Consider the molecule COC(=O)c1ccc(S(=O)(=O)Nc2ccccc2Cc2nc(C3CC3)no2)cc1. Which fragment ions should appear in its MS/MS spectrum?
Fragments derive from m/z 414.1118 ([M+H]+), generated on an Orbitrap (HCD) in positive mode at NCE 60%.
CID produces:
169.0762 100
197.0711 28
119.0604 19
133.0523 15
132.0444 13
135.0441 10
157.0762 10
83.0603 9
